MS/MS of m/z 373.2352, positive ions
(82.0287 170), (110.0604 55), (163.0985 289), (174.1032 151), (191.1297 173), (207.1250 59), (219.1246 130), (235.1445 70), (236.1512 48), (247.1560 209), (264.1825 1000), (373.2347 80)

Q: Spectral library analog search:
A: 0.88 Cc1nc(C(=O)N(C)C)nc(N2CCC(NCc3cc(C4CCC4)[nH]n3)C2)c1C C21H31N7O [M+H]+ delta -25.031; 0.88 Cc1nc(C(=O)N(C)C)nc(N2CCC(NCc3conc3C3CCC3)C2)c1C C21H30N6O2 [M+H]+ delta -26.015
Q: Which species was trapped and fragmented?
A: [M+H]+
Q: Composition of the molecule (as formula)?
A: C19H28N6O2
Q: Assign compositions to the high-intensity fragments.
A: 264.1825 C13H22N5O+; 247.1560 C13H19N4O+; 219.1246 C11H15N4O+; 207.1250 C10H15N4O+; 191.1297 C10H15N4+; 174.1032 C10H12N3+; 163.0985 C8H11N4+; 82.0287 C4H4NO+
Q: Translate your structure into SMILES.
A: CCc1nocc1CNC1CCN(c2nc(C(=O)N(C)C)nc(C)c2C)C1
Q: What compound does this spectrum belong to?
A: 4-[(3R)-3-{[(3-ethyl-1,2-oxazol-4-yl)methyl]amino}pyrrolidin-1-yl]-N,N,5,6-tetramethylpyrimidine-2-carboxamide
Q: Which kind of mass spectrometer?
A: Bruker timsTOF Pro 2
Q: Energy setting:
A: 40 eV
Q: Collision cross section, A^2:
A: 182.8
